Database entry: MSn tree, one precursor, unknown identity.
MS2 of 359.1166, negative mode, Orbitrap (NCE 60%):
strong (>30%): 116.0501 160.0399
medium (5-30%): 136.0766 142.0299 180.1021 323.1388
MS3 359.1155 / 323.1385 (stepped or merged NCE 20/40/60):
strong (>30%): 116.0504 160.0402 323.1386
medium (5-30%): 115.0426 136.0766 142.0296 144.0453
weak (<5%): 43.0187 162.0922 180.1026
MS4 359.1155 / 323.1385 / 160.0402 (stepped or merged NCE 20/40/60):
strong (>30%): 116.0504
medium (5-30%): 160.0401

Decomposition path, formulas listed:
C19H20ClN2O3-, minus ClH gives C19H19N2O3-, minus C10H13NO gives C9H6NO2-
Adduct: [M+Cl]-
Formula: C19H20N2O3
Smiles: O=C(OC1CC2CC3CC(C1)N2CC3=O)c1c[nH]c2ccccc12
Name: dolasetron
